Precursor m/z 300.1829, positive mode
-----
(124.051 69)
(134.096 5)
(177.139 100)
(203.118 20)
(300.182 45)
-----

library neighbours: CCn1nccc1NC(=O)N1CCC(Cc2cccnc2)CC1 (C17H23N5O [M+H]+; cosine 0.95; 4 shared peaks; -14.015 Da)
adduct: [M+H]+
formula: C16H21N5O
rdbe: 9
groups: urea; pyridine; piperidine; pyrazole
smiles: Cn1nccc1NC(=O)N1CCC(Cc2cccnc2)CC1
name: N-(1-methyl-1H-pyrazol-5-yl)-4-[(pyridin-3-yl)methyl]piperidine-1-carboxamide
instrument: Bruker timsTOF Pro 2
collision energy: 20 eV
